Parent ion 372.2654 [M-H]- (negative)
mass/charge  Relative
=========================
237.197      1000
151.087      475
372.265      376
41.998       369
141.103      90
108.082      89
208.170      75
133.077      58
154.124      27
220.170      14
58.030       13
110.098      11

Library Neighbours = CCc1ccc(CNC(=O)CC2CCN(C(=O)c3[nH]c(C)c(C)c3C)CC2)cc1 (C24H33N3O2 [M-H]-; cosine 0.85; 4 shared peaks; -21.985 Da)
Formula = C22H35N3O2
Diagnostic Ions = 41.998 = cyanate
Groups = amide, piperidine
Smiles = Cc1c(C)[nH]c(C(=O)N2CCC(CC(=O)NC3CCCCCC3)CC2)c1C
Instrument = Orbitrap ID-X, MSn scans merged into one pseudo-MS2
Collision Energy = stepped or merged NCE 20/40/45/60
